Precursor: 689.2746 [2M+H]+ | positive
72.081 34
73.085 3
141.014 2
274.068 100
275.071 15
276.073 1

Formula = C19H18F2N2O2
Groups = amide, benzene ring, pyrrolidine, aryl fluoride
Smiles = Cc1cccc(NC(=O)c2cc(F)cc(F)c2)c1C(=O)N1CCCC1
Instrument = Bruker timsTOF Pro 2
Collision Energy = 60 eV
Ccs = 244.9
